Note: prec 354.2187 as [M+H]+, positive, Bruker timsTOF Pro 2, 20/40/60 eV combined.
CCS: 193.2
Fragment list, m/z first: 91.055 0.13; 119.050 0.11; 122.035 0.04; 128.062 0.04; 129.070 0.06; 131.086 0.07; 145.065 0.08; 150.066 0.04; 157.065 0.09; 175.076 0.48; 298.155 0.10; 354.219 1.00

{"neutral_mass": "353.2103", "precursor_ion": "C21H28N3O2+", "fragments": "175.076 C11H11O2+; 119.050 C8H7O+; 91.055 C7H7+", "diagnostic_ions": "91.055 = benzyl/tropylium", "formula": "C21H27N3O2", "groups": "amide, benzene ring, pyrazole", "smiles": "CC(C)Cn1ncc(NC(=O)c2cccc(C3CCOC3)c2)c1C1CC1"}
